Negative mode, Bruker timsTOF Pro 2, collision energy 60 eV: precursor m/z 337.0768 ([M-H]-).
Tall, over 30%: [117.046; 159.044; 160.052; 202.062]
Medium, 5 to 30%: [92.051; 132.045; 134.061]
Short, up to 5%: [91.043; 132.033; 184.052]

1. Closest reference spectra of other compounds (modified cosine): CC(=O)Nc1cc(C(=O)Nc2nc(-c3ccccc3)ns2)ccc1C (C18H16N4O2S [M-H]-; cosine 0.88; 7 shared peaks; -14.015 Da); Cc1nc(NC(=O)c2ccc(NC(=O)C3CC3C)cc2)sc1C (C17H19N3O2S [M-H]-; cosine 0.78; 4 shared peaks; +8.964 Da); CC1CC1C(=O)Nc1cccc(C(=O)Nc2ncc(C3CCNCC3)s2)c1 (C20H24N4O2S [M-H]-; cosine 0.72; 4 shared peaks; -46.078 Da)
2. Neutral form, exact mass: 338.0837
3. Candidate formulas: C15H8F2N8 (+0.2 ppm), C17H14N4O2S (+1.0 ppm), C13H23Cl2F3S (-2.6 ppm), C18H15N2O3P (+6.1 ppm), C14H24ClO3PS (-9.3 ppm); 104 CHNOPSFCl formulas within 10 ppm
4. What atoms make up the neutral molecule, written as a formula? C17H14N4O2S
5. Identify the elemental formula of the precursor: C17H13N4O2S-
6. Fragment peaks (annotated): 134.061 C8H8NO-, 117.046 C7H5N2-, 92.051 C6H6N-
7. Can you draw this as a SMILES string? CC(=O)Nc1cccc(C(=O)Nc2nc(-c3ccccc3)ns2)c1
8. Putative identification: 3-acetamido-N-(3-phenyl-1,2,4-thiadiazol-5-yl)benzamide
